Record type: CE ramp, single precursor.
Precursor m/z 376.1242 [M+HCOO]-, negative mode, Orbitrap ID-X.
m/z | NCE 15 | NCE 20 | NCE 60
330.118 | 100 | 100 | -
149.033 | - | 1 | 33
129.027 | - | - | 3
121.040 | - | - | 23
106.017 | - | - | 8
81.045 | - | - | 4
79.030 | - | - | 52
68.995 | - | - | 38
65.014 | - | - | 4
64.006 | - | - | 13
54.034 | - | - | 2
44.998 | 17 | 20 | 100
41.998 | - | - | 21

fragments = 330.118 C13H15F3N5O2-; 149.033 C5H4F3N2-; 121.040 C6H5N2O-; 79.030 C4H3N2-; 68.995 CF3-; 64.006 C3N2-; 41.998 CNO-
formula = C13H16F3N5O2
smiles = O(C)C(C(=O)NCc1cc(C(F)(F)F)nn1C)c1cnn(C)c1
